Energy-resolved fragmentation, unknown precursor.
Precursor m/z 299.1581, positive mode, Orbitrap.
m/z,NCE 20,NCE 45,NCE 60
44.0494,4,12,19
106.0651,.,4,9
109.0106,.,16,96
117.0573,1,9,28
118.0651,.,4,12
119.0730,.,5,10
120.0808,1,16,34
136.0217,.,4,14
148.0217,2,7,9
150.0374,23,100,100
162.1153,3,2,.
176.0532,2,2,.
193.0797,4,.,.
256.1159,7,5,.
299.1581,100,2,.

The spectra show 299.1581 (C18H23N2S+) as the strongest signal at low energy, with 150.0374 (C8H8NS+) taking its place at high energy.
- Ion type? [M+H]+
- Assign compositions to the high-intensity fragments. 150.0374 C8H8NS+, 136.0217 C7H6NS+, 120.0808 C8H10N+, 119.0730 C8H9N+, 118.0651 C8H8N+, 117.0573 C8H7N+, 109.0106 C6H5S+, 44.0494 C2H6N+
- Formula: C18H22N2S
- What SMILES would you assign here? Cc1ccc(Sc2ccccc2N2CCNCC2)c(C)c1
- Title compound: Vortioxetine
